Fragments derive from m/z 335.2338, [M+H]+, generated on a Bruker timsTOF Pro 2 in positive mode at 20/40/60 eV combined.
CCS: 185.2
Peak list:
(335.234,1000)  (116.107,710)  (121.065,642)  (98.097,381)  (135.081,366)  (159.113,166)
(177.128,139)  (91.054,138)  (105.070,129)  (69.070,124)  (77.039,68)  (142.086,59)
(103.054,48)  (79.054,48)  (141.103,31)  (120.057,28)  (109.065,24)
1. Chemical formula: C19H30N2O3
2. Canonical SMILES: N1(C(=O)NC(c2cccc(OC)c2)C(C)(C)C)CCC(C(C)O)C1
3. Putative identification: 3-(1-hydroxyethyl)-N-[1-(3-methoxyphenyl)-2,2-dimethylpropyl]pyrrolidine-1-carboxamide
